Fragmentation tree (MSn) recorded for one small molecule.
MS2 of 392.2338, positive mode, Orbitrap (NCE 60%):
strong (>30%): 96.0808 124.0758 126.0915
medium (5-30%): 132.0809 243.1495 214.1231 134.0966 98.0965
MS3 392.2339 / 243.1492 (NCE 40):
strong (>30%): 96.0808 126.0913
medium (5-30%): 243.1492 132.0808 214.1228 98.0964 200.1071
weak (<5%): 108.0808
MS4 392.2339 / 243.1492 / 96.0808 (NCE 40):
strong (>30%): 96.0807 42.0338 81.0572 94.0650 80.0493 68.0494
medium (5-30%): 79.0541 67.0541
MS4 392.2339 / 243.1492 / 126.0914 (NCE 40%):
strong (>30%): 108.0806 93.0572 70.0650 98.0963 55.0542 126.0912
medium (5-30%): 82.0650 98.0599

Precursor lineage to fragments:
C24H30N3O2+, minus C9H11NO gives C15H19N2O+, minus C9H9NO gives C6H10N+
C24H30N3O2+, minus C9H11NO gives C15H19N2O+, minus C8H7N gives C7H12NO+
By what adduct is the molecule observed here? [M+H]+
Molecular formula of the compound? C24H29N3O2
Proposed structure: Cc1cc(C)cc(NC(=O)CN2CCC(C(=O)N3CCc4ccccc43)CC2)c1
